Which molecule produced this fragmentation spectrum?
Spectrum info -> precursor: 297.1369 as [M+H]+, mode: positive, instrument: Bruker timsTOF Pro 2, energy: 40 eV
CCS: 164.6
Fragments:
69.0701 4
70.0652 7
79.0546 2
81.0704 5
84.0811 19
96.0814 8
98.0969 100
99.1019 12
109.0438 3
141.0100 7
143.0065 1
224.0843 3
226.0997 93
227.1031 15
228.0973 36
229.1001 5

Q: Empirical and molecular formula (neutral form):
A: C15H21ClN2O2
Q: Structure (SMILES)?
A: C1CCN(C(=O)C(C)N)CC1COc1ccccc1Cl
